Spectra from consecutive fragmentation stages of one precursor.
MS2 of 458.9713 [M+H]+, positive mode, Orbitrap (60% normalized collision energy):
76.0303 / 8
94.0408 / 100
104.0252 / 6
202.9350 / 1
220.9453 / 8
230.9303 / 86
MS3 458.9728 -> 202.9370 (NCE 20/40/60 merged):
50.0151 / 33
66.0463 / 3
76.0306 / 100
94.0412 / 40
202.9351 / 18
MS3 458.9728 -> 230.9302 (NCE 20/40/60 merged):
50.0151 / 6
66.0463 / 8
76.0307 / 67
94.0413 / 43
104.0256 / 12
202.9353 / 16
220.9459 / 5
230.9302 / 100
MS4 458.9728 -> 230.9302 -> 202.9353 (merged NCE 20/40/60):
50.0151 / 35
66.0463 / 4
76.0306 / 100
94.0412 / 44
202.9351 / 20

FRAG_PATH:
C20H12IO5+ -(C13H8O4)-> C7H4IO+ -(CO)-> C6H4I+
FORMULA	C20H11IO5
SMILES	O=C(Oc1c(-c2ccco2)oc2ccccc2c1=O)c1ccccc1I
